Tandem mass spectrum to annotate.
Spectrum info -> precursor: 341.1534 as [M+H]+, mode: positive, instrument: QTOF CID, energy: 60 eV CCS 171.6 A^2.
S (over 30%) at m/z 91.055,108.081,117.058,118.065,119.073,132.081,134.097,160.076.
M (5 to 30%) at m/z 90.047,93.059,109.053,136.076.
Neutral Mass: 340.1457
Formula: C16H24N2O4S
Smiles: CN(c1cccc(CCC(=O)O)c1)S(=O)(=O)N1CCCCCC1
Name: 3-{3-[(azepane-1-sulfonyl)(methyl)amino]phenyl}propanoic acid
